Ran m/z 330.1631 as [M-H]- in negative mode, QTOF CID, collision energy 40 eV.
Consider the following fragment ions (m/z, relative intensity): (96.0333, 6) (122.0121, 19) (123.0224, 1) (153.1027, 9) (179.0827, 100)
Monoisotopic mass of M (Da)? 331.1696. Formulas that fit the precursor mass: C13H25F4N3S (-0.5 ppm), C18H22FN3O2 (+2.3 ppm), C21H21N3O (+5.8 ppm), C15H26FN3O2S (-7.9 ppm), C15H23F6N (-9.3 ppm); 38 CHNOPSFCl formulas within 10 ppm. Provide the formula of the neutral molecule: C18H22FN3O2. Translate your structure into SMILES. CC(C)Cn1[nH]c(CC(=O)N2CCc3ccc(F)cc3C2)cc1=O. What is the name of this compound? 5-[2-(7-fluoro-1,2,3,4-tetrahydroisoquinolin-2-yl)-2-oxoethyl]-2-(2-methylpropyl)-2,3-dihydro-1H-pyrazol-3-one.
